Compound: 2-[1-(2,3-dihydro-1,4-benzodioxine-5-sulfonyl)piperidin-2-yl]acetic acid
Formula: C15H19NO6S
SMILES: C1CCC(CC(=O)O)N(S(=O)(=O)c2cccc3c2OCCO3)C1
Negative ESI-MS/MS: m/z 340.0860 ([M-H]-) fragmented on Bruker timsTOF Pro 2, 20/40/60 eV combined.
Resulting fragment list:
+++ (above 30% of base peak) | 296.0967
++ (5-30%) | 340.0862; 108.0221; 270.0814; 135.0453
+ (below 5%) | 201.0227; 109.0295; 171.9832; 252.0702; 124.0167; 214.0176; 123.0322
